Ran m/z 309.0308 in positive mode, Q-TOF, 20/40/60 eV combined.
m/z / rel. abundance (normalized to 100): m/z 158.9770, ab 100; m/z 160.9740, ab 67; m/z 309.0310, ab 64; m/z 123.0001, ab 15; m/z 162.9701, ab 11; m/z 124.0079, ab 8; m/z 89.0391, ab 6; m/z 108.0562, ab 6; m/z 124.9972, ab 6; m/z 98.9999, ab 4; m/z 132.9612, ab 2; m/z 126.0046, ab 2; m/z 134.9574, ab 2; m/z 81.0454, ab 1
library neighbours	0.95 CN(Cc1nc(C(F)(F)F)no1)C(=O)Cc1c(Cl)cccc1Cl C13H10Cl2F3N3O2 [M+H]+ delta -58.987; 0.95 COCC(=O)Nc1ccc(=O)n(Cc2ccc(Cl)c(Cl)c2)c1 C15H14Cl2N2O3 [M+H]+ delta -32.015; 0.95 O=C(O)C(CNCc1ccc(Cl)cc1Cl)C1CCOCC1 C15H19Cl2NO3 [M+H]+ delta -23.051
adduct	[M+H]+
candidate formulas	C17H9O4P (-1.0 ppm), C13H10Cl2N4O (+1.2 ppm), C8H15ClFO7P (+2.4 ppm), C9H13F4O3PS (-7.8 ppm), C9H10FN2O7P (+8.3 ppm); 88 CHNOPSFCl formulas within 10 ppm
formula	C13H10Cl2N4O
fragments	158.9770 C7H5Cl2+, 124.0079 C7H5Cl+, 123.0001 C7H4Cl+, 89.0391 C7H5+
smiles	Clc1ccc(Cn2cnc3c(cnn3C)c2=O)c(Cl)c1
